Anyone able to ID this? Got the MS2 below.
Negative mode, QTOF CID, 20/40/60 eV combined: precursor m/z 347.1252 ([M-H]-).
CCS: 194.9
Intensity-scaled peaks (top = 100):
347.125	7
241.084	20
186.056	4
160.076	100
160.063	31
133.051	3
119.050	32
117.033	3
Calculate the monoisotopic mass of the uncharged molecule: 348.1335
Which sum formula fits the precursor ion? C18H15N6O2-
Which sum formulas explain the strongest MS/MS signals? 186.056 C11H8NO2-; 160.076 C10H10NO-; 160.063 C7H6N5-; 119.050 C8H7O-; 117.033 C8H5O-
State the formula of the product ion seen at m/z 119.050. C8H7O-
Determine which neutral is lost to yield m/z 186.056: C7H7N5
Which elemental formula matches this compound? C18H16N6O2
IHD? 14
Contained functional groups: urea; benzene ring; furan; pyrazole; pyrimidine
Proposed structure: CC(NC(=O)Nc1cnn(-c2ncccn2)c1)c1cc2ccccc2o1
